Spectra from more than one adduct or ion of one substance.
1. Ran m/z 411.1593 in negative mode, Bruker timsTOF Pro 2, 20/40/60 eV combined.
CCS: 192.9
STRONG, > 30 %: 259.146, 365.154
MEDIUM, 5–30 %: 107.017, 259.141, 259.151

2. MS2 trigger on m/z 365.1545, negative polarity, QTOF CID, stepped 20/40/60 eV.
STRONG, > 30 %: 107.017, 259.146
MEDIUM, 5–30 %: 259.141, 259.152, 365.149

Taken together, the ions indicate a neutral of 366.1611 from 411.1593 as [M+HCOO]-; 366.1618 from 365.1545 as [M-H]-.
Based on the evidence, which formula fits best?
C18H26N2O4S
Major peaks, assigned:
from the [M-H]- precursor, 259.146 C15H19N2O2-, 107.017 C3H7O2S-
Propose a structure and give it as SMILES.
O=S(=O)(CCC)N1CCCC1C(=O)NCCc1ccc2c(c1)CCO2
